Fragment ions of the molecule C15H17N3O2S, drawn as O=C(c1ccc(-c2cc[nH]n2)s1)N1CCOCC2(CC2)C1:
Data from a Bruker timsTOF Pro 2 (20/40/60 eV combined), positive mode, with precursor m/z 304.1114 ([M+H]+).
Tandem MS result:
177.0122 100
105.0452 15
121.0111 14
304.1120 10
122.0072 9
149.0160 9
179.0088 7
220.0544 6
77.0386 4
